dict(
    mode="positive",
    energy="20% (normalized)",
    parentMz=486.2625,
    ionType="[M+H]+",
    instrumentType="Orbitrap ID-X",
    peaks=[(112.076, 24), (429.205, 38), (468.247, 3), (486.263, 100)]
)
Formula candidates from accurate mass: C27H31N7O2 (+2.7 ppm), C22H37FN5O4P (-3.1 ppm), C21H38F3N3O4S (+3.5 ppm); 69 CHNOPSFCl formulas within 5 ppm. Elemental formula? C27H31N7O2. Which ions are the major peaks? 429.205 C24H25N6O2+. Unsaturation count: 16. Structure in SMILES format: C=CC(=O)Nc1cc(Nc2nccc(-c3cn(C)c4ccccc34)n2)c(OC)cc1N(C)CCNC.
